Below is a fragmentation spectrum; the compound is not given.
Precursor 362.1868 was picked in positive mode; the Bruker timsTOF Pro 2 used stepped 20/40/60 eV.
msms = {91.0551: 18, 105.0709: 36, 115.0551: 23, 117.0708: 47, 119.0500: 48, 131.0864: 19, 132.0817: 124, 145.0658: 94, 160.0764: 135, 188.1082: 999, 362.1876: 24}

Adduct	[M+H]+
Formula	C22H23N3O2
Smiles	CCc1ccc(-c2noc(CN3CCC4(C3)OCc3ccccc34)n2)cc1
